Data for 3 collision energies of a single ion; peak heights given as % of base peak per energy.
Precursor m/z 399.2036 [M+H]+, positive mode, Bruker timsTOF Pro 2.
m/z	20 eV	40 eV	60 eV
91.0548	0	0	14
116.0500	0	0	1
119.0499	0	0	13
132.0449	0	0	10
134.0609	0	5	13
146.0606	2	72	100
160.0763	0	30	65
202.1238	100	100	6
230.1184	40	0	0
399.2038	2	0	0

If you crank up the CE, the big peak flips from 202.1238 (C13H16NO+) to 146.0606 (C9H8NO+).
{"fragments": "230.1184 C14H16NO2+; 202.1238 C13H16NO+; 160.0763 C10H10NO+; 146.0606 C9H8NO+; 134.0609 C8H8NO+; 119.0499 C8H7O+; 91.0548 C7H7+", "formula": "C21H26N4O4", "smiles": "CC(C)CC(C(=O)N1CCCC2(C1)NC(=O)NC2=O)N1Cc2ccccc2C1=O"}
